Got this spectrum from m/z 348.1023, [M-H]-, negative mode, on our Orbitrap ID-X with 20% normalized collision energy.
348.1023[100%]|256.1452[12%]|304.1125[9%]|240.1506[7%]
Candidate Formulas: C16H19N3O4S (-0.1 ppm), C11H19F4N3O3S (+3.6 ppm), C13H17F6NO3 (-4.8 ppm); 47 CHNOPSFCl formulas within 5 ppm
Formula: C16H19N3O4S
Precursor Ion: C16H18N3O4S-
Fragments: 304.1125 C15H18N3O2S-
Groups: carboxylic acid; sulfonamide; benzene ring; piperidine; imidazole
Smiles: Cc1[nH]c(C2CCN(S(=O)(=O)c3ccccc3)CC2)nc1C(=O)O
